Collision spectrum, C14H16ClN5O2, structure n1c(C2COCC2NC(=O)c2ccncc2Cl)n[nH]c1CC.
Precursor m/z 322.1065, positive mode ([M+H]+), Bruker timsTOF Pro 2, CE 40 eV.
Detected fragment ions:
81.045	6	C4H5N2+
84.985	4
93.046	2	C5H5N2+
98.072	4	C4H8N3+
110.072	10	C5H8N3+
111.995	26	C5H3ClN+
117.045	3	C7H5N2+
118.053	4	C7H6N2+
120.056	5	C6H6N3+
123.079	4
124.087	9	C6H10N3+
133.064	4
136.087	47	C7H10N3+
138.103	100	C7H12N3+
139.990	76	C6H3ClNO+
148.087	44	C8H10N3+
153.022	9	C7H6ClN2+
154.098	3	C7H12N3O+
166.098	49	C8H12N3O+
304.096	4	C14H15ClN5O+
CCS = 171.6
